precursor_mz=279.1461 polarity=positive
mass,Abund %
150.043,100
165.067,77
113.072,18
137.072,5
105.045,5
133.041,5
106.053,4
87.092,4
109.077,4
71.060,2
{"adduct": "[M+H]+", "neutral_mass": "278.1379", "formula": "C13H18N4O3", "fragments": "165.067 C8H9N2O2+, 150.043 C7H6N2O2+, 137.072 C7H9N2O+, 133.041 C7H5N2O+, 113.072 C5H9N2O+, 106.053 C6H6N2+, 105.045 C6H5N2+, 87.092 C4H11N2+", "groups": "lactam, methoxy, urea, pyridine, piperazine", "smiles": "COc1ncc(C)cc1NC(=O)N1CCNC(=O)C1C", "instrument": "Bruker timsTOF Pro 2", "collision_energy": "40 eV", "ccs": "169.7"}
